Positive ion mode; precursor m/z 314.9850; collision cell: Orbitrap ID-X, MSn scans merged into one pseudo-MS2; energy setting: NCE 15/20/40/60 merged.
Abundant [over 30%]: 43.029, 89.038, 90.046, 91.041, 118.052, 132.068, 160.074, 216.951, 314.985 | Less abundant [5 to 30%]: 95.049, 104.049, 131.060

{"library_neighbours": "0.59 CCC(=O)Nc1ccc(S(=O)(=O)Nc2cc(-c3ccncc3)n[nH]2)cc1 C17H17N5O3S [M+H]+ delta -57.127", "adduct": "[M+H]+", "formula": "C8H7IN6", "groups": "benzene ring", "smiles": "Nc1nnnn1N=Cc1cccc(I)c1"}
